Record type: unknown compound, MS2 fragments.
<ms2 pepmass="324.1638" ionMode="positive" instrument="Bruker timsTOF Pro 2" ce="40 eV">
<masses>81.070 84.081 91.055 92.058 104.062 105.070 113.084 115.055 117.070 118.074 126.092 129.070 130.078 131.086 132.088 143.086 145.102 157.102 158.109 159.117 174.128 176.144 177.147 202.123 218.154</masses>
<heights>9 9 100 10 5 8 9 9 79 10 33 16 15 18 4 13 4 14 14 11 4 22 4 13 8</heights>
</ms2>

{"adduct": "[M+H]+", "formula": "C17H25NO3S", "groups": "amide, benzene ring, piperidine", "smiles": "CC(C)S(=O)(=O)CC(=O)N1CCCCC1Cc1ccccc1"}
